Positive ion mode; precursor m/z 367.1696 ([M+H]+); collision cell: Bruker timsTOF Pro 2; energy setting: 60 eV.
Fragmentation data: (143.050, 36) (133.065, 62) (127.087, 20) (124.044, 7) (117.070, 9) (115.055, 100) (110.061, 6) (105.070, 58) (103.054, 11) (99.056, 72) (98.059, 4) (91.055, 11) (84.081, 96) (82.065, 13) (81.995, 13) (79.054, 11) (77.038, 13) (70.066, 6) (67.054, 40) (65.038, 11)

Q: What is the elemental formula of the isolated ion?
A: C18H27N2O4S+
Q: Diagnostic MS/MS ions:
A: 84.081 = tetrahydropyridinium (piperidine type), 77.038 = phenyl
Q: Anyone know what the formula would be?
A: C18H26N2O4S
Q: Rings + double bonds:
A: 7
Q: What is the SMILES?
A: CCCS(=O)(=O)NC1CCN(C(=O)C2(O)Cc3ccccc3C2)CC1
